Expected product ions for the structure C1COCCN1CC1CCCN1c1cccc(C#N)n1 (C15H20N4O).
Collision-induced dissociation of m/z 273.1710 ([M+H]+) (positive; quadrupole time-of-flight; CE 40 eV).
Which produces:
103.030 8 C6H3N2+
120.056 3 C6H6N3+
130.040 3 C7H4N3+
132.056 33 C7H6N3+
144.056 7 C8H6N3+
158.072 25 C9H8N3+
186.103 100 C11H12N3+
